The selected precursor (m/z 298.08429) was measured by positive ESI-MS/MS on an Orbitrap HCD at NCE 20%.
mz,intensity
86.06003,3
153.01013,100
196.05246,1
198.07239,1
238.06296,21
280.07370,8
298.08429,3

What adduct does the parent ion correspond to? [M+H]+. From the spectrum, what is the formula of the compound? C14H16ClNO4. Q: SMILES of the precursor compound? Cc1cccc(C(=O)N2CCOCC2CC(=O)O)c1Cl.
